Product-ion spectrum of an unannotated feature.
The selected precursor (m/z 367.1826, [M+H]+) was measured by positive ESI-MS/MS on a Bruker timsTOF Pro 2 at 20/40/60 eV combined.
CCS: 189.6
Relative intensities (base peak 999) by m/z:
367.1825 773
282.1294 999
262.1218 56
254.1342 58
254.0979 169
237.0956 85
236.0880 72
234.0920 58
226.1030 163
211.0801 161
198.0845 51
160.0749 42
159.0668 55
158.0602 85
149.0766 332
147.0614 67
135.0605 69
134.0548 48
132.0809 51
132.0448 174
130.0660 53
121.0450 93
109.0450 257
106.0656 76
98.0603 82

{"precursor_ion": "C22H24FN2O2+", "fragments": "282.1294 C18H17FNO+, 149.0766 C10H10F+, 109.0450 C7H6F+", "diagnostic_ions": "109.0450 = fluorobenzyl", "formula": "C22H23FN2O2", "name": "1-(3-fluorophenyl)-N-{3-[(2-oxopyrrolidin-1-yl)methyl]phenyl}cyclobutane-1-carboxamide", "smiles": "O=C1CCCN1Cc1cccc(NC(=O)C2(c3cccc(F)c3)CCC2)c1"}
